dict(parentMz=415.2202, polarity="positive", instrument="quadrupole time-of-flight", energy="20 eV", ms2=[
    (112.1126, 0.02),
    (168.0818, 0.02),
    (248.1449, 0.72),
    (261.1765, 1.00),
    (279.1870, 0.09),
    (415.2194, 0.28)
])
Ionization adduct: [M+H]+
Which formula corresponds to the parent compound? C24H28F2N2O2
Compound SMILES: CN(C(=O)Cc1cccc(F)c1)C1CCCCC1N(C)C(=O)Cc1cccc(F)c1
